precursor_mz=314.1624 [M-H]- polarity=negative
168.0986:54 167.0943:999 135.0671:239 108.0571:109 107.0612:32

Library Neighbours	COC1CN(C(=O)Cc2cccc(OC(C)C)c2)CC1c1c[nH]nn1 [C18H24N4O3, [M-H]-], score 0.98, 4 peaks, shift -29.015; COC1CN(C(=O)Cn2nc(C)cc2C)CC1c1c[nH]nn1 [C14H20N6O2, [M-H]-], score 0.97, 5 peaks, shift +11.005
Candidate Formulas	C16H21N5O2 (+0.5 ppm), C9H26N5O5P (+8.0 ppm), C12H27ClFN3O3 (-9.0 ppm); 23 CHNOPSFCl formulas within 10 ppm
Formula	C16H21N5O2
Precursor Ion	C16H20N5O2-
Groups	amide; methoxy; pyridine; pyrrolidine
Name	1-[(3S,4S)-3-methoxy-4-(1H-1,2,3-triazol-4-yl)pyrrolidin-1-yl]-3-(5-methylpyridin-3-yl)propan-1-one
Smiles	COC1CN(C(=O)CCc2cncc(C)c2)CC1c1c[nH]nn1
Instrument	Bruker timsTOF Pro 2
Collision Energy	40 eV
Ccs	176.0
